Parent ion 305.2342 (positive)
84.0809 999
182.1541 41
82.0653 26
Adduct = [M+H]+
Formula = C17H28N4O
Fragments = 182.1541 C11H20NO+; 84.0809 C5H10N+
Smiles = Cc1nnc(CN2CCCC2C2CCCCC2O)n1C1CC1
Instrument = Bruker timsTOF Pro 2
Collision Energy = 40 eV
Ccs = 176.0
